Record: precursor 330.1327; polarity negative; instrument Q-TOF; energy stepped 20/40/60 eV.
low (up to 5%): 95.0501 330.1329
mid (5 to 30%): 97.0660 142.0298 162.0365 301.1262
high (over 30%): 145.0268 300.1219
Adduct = [M-H]-
Neutral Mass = 331.1395
Formula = C16H20F3NO3
Fragments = 300.1219 C15H17F3NO2-; 162.0365 C9H5FNO-; 145.0268 C7H4F3-; 142.0298 C9H4NO-; 97.0660 C6H9O-
Smiles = O=C(NC(CO)c1ccccc1C(F)(F)F)C1(O)CCCCC1
